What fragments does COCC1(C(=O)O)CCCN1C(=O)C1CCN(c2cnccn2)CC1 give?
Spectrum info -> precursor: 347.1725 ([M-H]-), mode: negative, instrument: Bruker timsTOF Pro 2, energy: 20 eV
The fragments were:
data = {271.156: (1.00, "C15H19N4O-"), 347.173: (0.40, "C17H23N4O4-"), 188.083: (0.07, "C10H10N3O-"), 82.067: (0.05, "C5H8N-"), 158.082: (0.04, "C7H12NO3-"), 220.108: 0.04, 75.009: 0.04}
